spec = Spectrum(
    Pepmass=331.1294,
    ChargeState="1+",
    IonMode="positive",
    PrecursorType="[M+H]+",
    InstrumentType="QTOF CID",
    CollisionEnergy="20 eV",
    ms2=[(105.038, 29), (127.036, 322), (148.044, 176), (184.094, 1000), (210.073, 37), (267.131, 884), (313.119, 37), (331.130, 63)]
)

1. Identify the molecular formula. C15H20F2N2O2S
2. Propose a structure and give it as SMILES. CC(CS(C)=O)NC(=O)N(Cc1c(F)cccc1F)C1CC1
